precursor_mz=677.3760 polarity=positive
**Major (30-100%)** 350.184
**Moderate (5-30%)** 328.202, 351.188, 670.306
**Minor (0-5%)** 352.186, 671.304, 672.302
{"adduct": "[2M+Na]+", "neutral_mass": "327.1947", "formula": "C19H25N3O2", "precursor_ion": "C38H50N6NaO4+", "instrument": "Bruker timsTOF Pro 2", "collision_energy": "20/40/60 eV combined", "ccs": "277.7"}
